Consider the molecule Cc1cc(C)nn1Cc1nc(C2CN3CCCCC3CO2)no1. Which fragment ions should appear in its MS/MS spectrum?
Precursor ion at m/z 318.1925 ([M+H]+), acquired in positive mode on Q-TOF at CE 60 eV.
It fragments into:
s [30-100%]: [110.0968 [C7H12N+]]
m [5-30%]: [82.0659 [C5H8N+], 109.0767 [C6H9N2+], 112.1125 [C7H14N+], 140.1075 [C8H14NO+]]
w [0-5%]: [68.0506 [C4H6N+], 79.0552 [C6H7+], 81.0707 [C6H9+], 84.0815 [C5H10N+]]
Collision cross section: 184.8
